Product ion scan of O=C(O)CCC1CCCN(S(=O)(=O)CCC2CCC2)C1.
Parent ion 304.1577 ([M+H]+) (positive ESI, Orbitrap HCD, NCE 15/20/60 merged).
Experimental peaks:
mz	RelativeIntensity
55.054	47
96.080	60
140.107	100
242.121	6
286.147	80
304.158	5
